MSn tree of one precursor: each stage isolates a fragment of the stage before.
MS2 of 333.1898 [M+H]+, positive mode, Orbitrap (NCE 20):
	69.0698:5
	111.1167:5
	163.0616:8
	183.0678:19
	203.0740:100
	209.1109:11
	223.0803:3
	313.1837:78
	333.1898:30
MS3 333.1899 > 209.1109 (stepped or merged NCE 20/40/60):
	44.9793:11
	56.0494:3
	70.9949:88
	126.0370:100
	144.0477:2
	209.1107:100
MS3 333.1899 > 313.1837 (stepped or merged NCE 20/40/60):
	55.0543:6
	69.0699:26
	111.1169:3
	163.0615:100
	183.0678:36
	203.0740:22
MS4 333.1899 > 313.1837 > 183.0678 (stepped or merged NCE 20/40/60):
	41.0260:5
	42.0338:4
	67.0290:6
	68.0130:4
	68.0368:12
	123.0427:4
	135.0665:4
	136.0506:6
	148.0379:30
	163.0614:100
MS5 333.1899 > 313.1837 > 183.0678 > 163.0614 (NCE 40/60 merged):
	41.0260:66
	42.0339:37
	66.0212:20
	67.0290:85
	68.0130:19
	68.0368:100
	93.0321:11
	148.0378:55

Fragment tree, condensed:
C15H24F3N4O+ -(FH)-> C15H23F2N4O+ -(C8H15F)-> C7H8FN4O+ -(FH)-> C7H7N4O+
Formula: C15H23F3N4O
Smiles: CC(C1CCCCC1)N(C)C(=O)Nc1cn(C)nc1C(F)(F)F
